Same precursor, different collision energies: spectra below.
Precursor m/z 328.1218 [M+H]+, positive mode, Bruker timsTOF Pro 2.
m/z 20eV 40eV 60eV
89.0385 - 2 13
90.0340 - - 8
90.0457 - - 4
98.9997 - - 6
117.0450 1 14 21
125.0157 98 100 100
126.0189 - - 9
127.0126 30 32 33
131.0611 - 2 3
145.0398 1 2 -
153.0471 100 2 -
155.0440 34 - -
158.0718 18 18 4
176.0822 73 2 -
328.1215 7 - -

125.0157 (C7H6Cl+) becomes the base peak at high energy, while 153.0471 (C9H10Cl+) holds that role at low energy.
FRAGMENTS: 176.0822 C9H10N3O+, 158.0718 C9H8N3+, 153.0471 C9H10Cl+, 125.0157 C7H6Cl+, 117.0450 C7H5N2+, 89.0385 C7H5+
FORMULA: C18H18ClN3O
NAME: N-[1-(4-chlorophenyl)propan-2-yl]-5-cyano-N,6-dimethylpyridine-2-carboxamide
SMILES: Cc1nc(C(=O)N(C)C(C)Cc2ccc(Cl)cc2)ccc1C#N
